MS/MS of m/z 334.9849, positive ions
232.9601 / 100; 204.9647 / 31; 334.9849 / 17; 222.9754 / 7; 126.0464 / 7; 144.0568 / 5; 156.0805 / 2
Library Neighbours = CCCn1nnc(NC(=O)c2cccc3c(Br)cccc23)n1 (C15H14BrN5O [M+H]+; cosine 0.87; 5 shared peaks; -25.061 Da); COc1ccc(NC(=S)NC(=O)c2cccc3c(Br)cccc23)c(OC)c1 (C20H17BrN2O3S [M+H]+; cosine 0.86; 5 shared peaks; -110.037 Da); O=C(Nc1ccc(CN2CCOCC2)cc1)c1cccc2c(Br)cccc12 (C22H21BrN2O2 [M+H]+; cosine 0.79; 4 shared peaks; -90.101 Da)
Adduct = [M+H]+
Neutral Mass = 333.9775
Formula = C14H11BrN2OS
Precursor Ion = C14H12BrN2OS+
Groups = amide, thioether, benzene ring, aryl bromide
Smiles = O=C(NC1=NCCS1)c1cccc2c(Br)cccc12
Instrument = Orbitrap ID-X
Collision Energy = merged NCE 20/30/60
